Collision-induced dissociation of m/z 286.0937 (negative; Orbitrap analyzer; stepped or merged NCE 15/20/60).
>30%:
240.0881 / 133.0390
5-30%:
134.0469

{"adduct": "[M+HCOO]-", "formula": "C12H11N5O", "fragments": "240.0881 C12H10N5O-, 134.0469 C5H4N5-, 133.0390 C5H3N5-", "class": "Organoheterocyclic compounds > Imidazopyrimidines > Purines and purine derivatives", "groups": "phenol; benzene ring; imidazole; pyrimidine", "smiles": "Oc1cccc(CNc2ncnc3nc[nH]c23)c1"}
